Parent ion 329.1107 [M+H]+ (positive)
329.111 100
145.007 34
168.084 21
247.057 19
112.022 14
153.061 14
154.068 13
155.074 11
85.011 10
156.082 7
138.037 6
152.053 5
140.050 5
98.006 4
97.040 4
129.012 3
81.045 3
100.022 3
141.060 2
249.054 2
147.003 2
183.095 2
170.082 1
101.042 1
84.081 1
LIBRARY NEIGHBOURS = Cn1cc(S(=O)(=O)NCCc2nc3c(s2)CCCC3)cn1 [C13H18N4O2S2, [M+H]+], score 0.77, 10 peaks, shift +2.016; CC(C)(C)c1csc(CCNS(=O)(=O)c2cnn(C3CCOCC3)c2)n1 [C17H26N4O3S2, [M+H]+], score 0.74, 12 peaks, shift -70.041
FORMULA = C13H20N4O2S2
NAME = N-[2-(2-tert-butyl-1,3-thiazol-4-yl)ethyl]-1-methyl-1H-pyrazole-4-sulfonamide
SMILES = Cn1cc(S(=O)(=O)NCCc2csc(C(C)(C)C)n2)cn1
INSTRUMENT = Bruker timsTOF Pro 2
COLLISION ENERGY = 20/40/60 eV combined
CCS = 172.4
